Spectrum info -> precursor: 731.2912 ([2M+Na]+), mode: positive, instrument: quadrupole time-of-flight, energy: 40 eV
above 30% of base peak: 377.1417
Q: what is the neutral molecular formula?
C19H22N4OS
